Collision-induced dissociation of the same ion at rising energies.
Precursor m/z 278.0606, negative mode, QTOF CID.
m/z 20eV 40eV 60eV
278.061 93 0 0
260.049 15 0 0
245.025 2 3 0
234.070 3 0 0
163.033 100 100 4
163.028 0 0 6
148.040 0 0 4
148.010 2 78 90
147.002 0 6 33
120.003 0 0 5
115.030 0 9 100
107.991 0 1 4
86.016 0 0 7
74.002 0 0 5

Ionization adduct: [M-H]-
Key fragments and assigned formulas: 260.049 C12H10N3O2S-, 163.033 C8H7N2S-, 148.010 C7H4N2S-, 147.002 C7H3N2S-
Deduce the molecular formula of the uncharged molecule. C12H13N3O3S
Connectivity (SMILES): CC(NC(=O)c1cn(C)nc1-c1cccs1)C(=O)O
What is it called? (2R)-2-{[1-methyl-3-(thiophen-2-yl)-1H-pyrazol-4-yl]formamido}propanoic acid
